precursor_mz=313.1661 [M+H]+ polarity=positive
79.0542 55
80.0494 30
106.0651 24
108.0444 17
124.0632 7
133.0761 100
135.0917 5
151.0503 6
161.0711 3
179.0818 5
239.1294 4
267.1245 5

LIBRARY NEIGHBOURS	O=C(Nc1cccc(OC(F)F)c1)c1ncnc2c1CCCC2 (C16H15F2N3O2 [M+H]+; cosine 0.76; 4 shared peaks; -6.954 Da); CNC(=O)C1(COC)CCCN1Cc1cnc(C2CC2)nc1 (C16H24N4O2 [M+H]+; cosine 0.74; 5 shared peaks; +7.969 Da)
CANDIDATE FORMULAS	C8H22FN8O2P (+0.3 ppm), C17H20N4O2 (+0.6 ppm), C10H20N10S (-1.6 ppm), C11H26Cl2N6 (-2.5 ppm); 16 CHNOPSFCl formulas within 5 ppm
FORMULA	C17H20N4O2
PRECURSOR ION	C17H21N4O2+
GROUPS	amide, pyridine, pyrimidine
SMILES	C1CCCc2ncnc(C(=O)NCc3ccnc(OCC)c3)c21
NAME	N-[(2-Ethoxypyridin-4-yl)methyl]-5,6,7,8-tetrahydroquinazoline-4-carboxamide
INSTRUMENT	Orbitrap ID-X
COLLISION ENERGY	NCE 60%
